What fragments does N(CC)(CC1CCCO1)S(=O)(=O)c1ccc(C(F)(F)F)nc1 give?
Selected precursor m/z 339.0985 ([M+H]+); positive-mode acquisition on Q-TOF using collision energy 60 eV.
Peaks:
mz:75.0043 int:12
mz:96.0248 int:16
mz:101.0200 int:19
mz:116.0315 int:11
mz:126.0157 int:30
mz:127.0231 int:17
mz:128.0315 int:27
mz:146.0219 int:100 "C6H3F3N+"
Collision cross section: 168.5
